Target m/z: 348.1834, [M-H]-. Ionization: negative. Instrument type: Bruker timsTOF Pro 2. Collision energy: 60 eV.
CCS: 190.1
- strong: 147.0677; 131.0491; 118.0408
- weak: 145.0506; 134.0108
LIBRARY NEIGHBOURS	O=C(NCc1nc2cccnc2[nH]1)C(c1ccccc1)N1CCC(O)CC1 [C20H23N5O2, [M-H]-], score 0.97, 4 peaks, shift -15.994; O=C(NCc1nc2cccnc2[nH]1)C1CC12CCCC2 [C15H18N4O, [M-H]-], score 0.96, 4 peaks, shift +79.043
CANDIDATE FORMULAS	C12H25ClFN9 (+0.4 ppm), C20H23N5O (+1.2 ppm), C12H24F5N5O (+1.6 ppm), C12H27N7O3S (+3.1 ppm), C12H24FN7O4 (+9.4 ppm); 30 CHNOPSFCl formulas within 10 ppm
FORMULA	C20H23N5O
PRECURSOR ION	C20H22N5O-
FRAGMENTS	147.0677 C7H7N4-, 145.0506 C7H5N4-, 118.0408 C6H4N3-
NAME	(3S,4S)-1-benzyl-N-({3H-imidazo[4,5-b]pyridin-2-yl}methyl)-4-methylpyrrolidine-3-carboxamide
SMILES	c1cccc(CN2CC(C)C(C(=O)NCc3nc4cccnc4[nH]3)C2)c1
